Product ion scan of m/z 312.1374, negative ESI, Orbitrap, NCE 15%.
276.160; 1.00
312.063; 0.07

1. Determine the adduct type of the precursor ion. [M+Cl]-
2. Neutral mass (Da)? 277.1678
3. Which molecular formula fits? C16H23NO3
4. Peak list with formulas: 276.160 C16H22NO3-
5. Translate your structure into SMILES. CC(C)c1ccc(C(=O)NC2CCCCC2O)c(O)c1
